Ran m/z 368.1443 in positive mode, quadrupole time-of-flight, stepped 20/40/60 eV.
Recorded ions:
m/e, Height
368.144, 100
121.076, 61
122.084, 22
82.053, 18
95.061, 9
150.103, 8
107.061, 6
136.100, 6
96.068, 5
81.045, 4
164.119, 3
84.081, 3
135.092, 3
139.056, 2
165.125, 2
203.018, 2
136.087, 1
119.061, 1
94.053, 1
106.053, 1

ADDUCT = [M+H]+
NEUTRAL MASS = 367.1366
PRECURSOR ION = C17H23FN3O3S+
FORMULA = C17H22FN3O3S
SMILES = c1(C)c(S(=O)(=O)N(C)CC2CCc3nccn3C2)ccc(OC)c1F
